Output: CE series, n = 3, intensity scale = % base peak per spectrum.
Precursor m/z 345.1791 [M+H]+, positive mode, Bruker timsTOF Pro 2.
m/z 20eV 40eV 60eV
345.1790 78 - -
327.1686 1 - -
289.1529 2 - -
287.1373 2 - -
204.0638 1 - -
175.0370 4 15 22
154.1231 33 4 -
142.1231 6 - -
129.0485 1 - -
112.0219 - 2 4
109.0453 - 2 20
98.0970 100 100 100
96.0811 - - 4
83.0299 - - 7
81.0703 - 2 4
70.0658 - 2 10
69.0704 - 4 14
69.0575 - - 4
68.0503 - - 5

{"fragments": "175.0370 C8H6F3O+; 154.1231 C9H16NO+; 98.0970 C6H12N+; 70.0658 C4H8N+; 69.0704 C5H9+", "formula": "C17H23F3N2O2", "smiles": "CCC(=O)N1CCC(NCc2cccc(OC(F)(F)F)c2)C(C)C1", "name": "1-[3-methyl-4-({[3-(trifluoromethoxy)phenyl]methyl}amino)piperidin-1-yl]propan-1-one"}
